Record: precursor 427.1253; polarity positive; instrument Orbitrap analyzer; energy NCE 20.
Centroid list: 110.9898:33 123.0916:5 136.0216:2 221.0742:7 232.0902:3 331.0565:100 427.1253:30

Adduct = [M+H]+
Neutral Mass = 426.1184
Precursor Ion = C21H23N4O2S2+
Fragments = 331.0565 C16H15N2O2S2+, 232.0902 C12H14N3S+, 221.0742 C11H13N2OS+, 123.0916 C7H11N2+, 110.9898 C5H3OS+
Formula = C21H22N4O2S2
Rdbe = 13
Groups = amide; benzene ring; thiophene; pyrazole; thiazole
Smiles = CCOc1cccc2sc(N(CCn3nc(C)cc3C)C(=O)c3cccs3)nc12
